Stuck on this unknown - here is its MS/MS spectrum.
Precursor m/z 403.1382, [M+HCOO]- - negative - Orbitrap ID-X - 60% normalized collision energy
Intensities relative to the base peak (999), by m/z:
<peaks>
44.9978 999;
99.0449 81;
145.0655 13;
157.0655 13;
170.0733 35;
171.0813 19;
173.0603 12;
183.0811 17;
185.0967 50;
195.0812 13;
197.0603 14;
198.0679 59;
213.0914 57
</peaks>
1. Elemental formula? C20H22O6
2. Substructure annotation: ester, lactone, ketone, alcohol
3. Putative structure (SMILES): C=C1C(=O)OC2C3C(C)=CC(=O)C3=C(C)C(OC(=O)C(C)=CC)C(O)C12
4. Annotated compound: Deoxypumilin
5. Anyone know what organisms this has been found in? Blainvillea acmella
